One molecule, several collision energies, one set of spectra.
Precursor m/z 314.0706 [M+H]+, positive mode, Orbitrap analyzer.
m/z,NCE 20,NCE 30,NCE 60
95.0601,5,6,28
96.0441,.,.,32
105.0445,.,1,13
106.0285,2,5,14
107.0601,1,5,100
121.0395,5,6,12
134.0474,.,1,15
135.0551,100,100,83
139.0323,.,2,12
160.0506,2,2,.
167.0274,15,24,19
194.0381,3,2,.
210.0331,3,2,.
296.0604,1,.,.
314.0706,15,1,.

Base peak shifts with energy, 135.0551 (C7H7N2O+) first, then 107.0601 (C6H7N2+) at the top of the ramp.
- Major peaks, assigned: 167.0274 C7H7N2OS+, 139.0323 C6H7N2S+, 135.0551 C7H7N2O+, 134.0474 C7H6N2O+, 121.0395 C6H5N2O+, 107.0601 C6H7N2+, 106.0285 C6H4NO+, 105.0445 C6H5N2+
- Molecular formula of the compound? C14H11N5O2S
- Canonical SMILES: O=C(CSc1nnc(-c2cccnc2)o1)Nc1ccccn1
